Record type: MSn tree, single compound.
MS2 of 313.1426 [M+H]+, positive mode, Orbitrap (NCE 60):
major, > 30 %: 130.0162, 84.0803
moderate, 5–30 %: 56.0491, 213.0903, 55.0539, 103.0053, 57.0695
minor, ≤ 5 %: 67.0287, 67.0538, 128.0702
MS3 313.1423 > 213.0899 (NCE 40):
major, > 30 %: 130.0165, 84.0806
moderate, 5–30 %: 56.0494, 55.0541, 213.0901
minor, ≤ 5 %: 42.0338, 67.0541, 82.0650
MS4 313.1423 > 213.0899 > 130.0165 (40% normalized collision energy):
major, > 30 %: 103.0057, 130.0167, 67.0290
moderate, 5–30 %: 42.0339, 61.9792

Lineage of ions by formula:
C14H22ClN4O2+ -(C5H8O2)-> C9H14ClN4+ -(C5H9N)-> C4H5ClN3+
formula	C14H21ClN4O2
smiles	CC(C)(C)OC(=O)N1CCC(Nc2cc(Cl)ncn2)CC1
